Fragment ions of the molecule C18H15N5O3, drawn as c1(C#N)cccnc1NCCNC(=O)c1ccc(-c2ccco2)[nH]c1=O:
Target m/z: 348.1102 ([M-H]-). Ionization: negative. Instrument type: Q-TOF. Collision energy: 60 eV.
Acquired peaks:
91.0302 11 C5H3N2-
118.0407 100 C6H4N3-
131.0377 15
132.0452 14 C8H6NO-
158.0251 3 C9H4NO2-
160.0405 2 C9H6NO2-
CCS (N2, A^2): 188.6
